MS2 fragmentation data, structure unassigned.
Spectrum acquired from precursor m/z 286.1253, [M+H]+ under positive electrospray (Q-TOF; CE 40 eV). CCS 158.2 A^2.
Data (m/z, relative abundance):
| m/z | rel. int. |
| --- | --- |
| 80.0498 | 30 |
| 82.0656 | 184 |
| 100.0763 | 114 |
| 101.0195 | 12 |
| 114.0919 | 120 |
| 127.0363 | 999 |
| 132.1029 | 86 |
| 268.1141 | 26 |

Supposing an [M+H]+ ion, M works out to 286.1253 - 1.0073 = 285.1180 Da.
25 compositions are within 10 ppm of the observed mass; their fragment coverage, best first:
C14H17F2NO3 +1.3 ppm, 100%
C9H15N7O4 -1.9 ppm, 98%
C8H19N3O8 +2.8 ppm, 86%
best_formula=C14H17F2NO3 ppm_error=+1.3 rdbe=6
Breaking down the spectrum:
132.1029 C6H14NO2+, loss of C8H4F2O
127.0363 C7H5F2+, loss of C7H13NO3
114.0919 C6H12NO+, loss of C8H6F2O2
100.0763 C5H10NO+, loss of C9H8F2O2
82.0656 C5H8N+, loss of C9H10F2O3
80.0498 C5H6N+, loss of C9H12F2O3
We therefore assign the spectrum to C(O)C1CC(OC)CN1C(=O)Cc1c(F)cccc1F, a compound of formula C14H17F2NO3.
